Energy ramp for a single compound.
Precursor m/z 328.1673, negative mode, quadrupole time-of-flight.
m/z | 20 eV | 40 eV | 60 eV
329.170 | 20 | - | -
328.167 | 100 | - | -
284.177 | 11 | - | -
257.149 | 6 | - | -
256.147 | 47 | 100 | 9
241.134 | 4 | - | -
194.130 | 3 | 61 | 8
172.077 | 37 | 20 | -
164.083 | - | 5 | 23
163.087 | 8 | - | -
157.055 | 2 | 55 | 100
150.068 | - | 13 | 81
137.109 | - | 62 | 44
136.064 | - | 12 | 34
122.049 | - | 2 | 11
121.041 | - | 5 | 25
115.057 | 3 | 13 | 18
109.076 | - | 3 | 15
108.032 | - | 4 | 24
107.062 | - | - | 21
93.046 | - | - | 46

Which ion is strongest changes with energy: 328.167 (C18H22N3O3-) at the low end, 157.055 (C10H7NO-) at the high end.
What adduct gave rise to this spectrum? [M-H]-. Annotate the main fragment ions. 284.177 C17H22N3O-, 256.147 C15H18N3O-, 194.130 C10H16N3O-, 164.083 C8H10N3O-, 157.055 C10H7NO-, 150.068 C7H8N3O-, 137.109 C8H13N2-, 136.064 C7H8N2O-. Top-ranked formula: C18H23N3O3. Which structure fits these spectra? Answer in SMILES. CCn1cc(C(=O)N(C)Cc2ccc(C(=O)O)cc2)c(C(C)C)n1.
